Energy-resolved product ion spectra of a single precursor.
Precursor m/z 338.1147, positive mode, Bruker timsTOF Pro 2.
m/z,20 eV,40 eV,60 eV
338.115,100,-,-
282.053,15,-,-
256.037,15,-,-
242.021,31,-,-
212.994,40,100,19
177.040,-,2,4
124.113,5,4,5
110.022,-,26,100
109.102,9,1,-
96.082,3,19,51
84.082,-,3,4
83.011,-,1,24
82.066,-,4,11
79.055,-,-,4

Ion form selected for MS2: [M+H]+. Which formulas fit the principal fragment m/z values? 282.053 C9H11F3N3O2S+, 256.037 C7H9F3N3O2S+, 242.021 C6H7F3N3O2S+, 212.994 C5H4F3N2O2S+, 96.082 C6H10N+, 83.011 C2H2F3+, 82.066 C5H8N+. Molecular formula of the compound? C13H18F3N3O2S. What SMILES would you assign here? n1(CC(F)(F)F)cc(S(=O)(=O)N2CCCC(C3CC3)C2)cn1.
